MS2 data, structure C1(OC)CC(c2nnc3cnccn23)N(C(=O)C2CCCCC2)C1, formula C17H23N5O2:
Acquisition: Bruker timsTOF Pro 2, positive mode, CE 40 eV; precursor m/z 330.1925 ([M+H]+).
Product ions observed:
mz,intensity,Ion
68.051,0.10,C4H6N+
83.087,0.14,C6H11+
100.077,1.00,C5H10NO+
121.052,0.36,C5H5N4+
330.194,0.02,C17H24N5O2+
Collision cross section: 183.2
